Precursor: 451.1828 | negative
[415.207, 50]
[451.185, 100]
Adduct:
[M+Cl]-
Give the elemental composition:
C23H32N2O3S
Can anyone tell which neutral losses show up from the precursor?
ClH (hydrogen chloride) to 415.207
Deduced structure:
CCc1cccc(CC)c1NC(=O)CCc1ccc(S(=O)(=O)NC(C)(C)C)cc1
Annotated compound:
3-{4-[(tert-butylamino)sulfonyl]phenyl}-N-(2,6-diethylphenyl)propanamide
Instrument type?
Orbitrap ID-X
Energy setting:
NCE 15%
